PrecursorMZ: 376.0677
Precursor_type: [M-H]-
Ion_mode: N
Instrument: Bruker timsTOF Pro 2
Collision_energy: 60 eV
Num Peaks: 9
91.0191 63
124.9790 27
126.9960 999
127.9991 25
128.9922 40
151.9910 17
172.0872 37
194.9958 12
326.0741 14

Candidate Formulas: C18H14ClF2N3O2 (+1.9 ppm), C11H25ClN3O3PS2 (-3.6 ppm), C9H18Cl2FN7O4 (-8.4 ppm); 143 CHNOPSFCl formulas within 10 ppm
Formula: C18H14ClF2N3O2
Groups: amide; benzene ring; pyrazole; aryl chloride
Smiles: Cc1cn(-c2ccccc2)nc1NC(=O)c1cc(Cl)ccc1OC(F)F
Name: 5-chloro-2-(difluoromethoxy)-N-(4-methyl-1-phenyl-1H-pyrazol-3-yl)benzamide
